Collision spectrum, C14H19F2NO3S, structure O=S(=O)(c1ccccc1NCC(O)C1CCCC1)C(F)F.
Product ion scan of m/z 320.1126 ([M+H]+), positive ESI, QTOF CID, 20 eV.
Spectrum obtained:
(95.0862) 19
(187.1358) 9
(208.0241) 5
(220.0243) 77
(222.0213) 5
(234.0398) 12
(302.1022) 100
(320.1132) 10
Collision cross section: 168.3
